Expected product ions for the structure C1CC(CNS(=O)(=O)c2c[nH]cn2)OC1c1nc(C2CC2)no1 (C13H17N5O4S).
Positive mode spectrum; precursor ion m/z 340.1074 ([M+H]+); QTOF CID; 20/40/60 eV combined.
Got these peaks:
80.051, 15 (C5H6N+);
82.066, 4 (C5H8N+);
83.050, 3 (C5H7O+);
99.002, 7;
99.069, 7;
100.076, 6 (C5H10NO+);
114.056, 3;
114.997, 2 (C3H3N2OS+);
117.013, 13;
130.992, 31 (C3H3N2O2S+);
148.019, 10;
160.018, 3;
186.033, 3 (C6H8N3O2S+);
193.098, 4 (C10H13N2O2+);
212.049, 3 (C8H10N3O2S+);
230.060, 65 (C8H12N3O3S+);
340.108, 100 (C13H18N5O4S+)
CCS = 173.0
